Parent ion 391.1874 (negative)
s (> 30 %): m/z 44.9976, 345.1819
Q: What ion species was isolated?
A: [M+HCOO]-
Q: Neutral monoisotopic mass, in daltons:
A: 346.1893
Q: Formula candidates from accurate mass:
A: C19H26N2O4 (-0.2 ppm), C10H28FN6O4P (-0.5 ppm), C20H27FN2S (+3.8 ppm); 23 CHNOPSFCl formulas within 5 ppm
Q: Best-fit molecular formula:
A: C19H26N2O4
Q: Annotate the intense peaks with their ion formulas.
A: 345.1819 C19H25N2O4-
Q: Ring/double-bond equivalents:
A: 8
Q: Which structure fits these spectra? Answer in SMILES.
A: O=C(N1CCC(C(=O)Nc2ccc3c(c2)OCCO3)CC1)C(C)(C)C
Q: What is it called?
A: N-(2,3-dihydro-1,4-benzodioxin-6-yl)-1-(2,2-dimethylpropanoyl)piperidine-4-carboxamide
Q: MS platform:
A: Orbitrap ID-X
Q: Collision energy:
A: NCE 20%
